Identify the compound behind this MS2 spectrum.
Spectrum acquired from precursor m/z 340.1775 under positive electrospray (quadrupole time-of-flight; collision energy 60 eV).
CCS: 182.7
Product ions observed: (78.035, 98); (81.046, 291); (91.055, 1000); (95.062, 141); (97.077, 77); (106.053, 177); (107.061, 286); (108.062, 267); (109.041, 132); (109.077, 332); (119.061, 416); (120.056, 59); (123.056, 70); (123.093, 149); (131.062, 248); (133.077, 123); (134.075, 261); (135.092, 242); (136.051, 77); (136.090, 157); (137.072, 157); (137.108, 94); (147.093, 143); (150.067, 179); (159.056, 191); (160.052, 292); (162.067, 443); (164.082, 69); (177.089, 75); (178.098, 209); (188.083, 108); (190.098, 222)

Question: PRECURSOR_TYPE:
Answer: [M+H]+
Question: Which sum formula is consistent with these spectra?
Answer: C18H21N5O2
Question: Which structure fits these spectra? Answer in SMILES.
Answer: n1oc(NC2CCOC2c2nccn2CC)nc1-c1ccc(C)cc1
